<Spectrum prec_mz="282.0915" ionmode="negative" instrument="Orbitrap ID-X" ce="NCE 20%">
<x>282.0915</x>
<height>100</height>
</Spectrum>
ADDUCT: [M-H]-
FORMULA: C12H17N3O3S
